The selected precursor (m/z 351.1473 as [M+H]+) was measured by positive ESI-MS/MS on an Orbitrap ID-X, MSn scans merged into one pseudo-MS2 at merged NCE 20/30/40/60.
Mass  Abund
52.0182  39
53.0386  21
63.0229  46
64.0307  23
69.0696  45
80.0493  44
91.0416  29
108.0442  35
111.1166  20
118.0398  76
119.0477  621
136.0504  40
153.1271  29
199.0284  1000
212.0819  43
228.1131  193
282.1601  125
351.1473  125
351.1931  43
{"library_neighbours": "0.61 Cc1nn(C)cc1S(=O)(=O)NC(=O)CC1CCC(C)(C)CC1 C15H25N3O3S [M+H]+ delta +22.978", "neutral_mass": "350.1413", "formula": "C16H22N4O3S", "smiles": "CC1(C)CCCCC1CC(=O)NS(=O)(=O)c1ccc2n[nH]nc2c1"}
